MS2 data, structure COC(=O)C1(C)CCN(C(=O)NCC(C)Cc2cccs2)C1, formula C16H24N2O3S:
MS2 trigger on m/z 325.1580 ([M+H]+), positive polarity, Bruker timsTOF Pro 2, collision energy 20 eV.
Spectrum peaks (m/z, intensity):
Faint (below 5%): [293.1315 [C15H21N2O2S+]]
Moderate (5-30%): [112.0760 [C6H10NO+] / 170.0818 [C8H12NO3+] / 84.0810 [C5H10N+]]
Intense (above 30% of base peak): [144.1026 [C7H14NO2+] / 325.1585 [C16H25N2O3S+] / 142.0870 [C7H12NO2+]]
